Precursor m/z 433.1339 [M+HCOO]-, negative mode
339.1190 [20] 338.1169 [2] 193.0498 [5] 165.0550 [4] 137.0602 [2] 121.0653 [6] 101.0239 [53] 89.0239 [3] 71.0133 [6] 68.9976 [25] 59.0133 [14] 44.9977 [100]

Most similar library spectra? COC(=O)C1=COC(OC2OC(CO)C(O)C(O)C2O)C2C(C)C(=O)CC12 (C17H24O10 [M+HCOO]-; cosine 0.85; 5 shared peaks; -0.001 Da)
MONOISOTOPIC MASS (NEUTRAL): 388.1369
What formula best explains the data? C17H24O10
Top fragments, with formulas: 101.0239 C4H5O3-, 68.9976 C3HO2-, 44.9977 CHO2-
Telltale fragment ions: 59.0133 = acetate or sugar cross-ring ion
Double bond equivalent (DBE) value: 6
Biosynthetic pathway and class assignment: Terpenoids / Monoterpenoids / Iridoids monoterpenoids
Inferred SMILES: COC(=O)C1=COC(OC2OC(CO)C(O)C(O)C2O)C2C(C)CC(=O)C12
Identity: Verbenalin
Reported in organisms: Verbena officinalis, Verbena hastata and others
MS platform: Orbitrap ID-X
Collision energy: 60% (normalized)
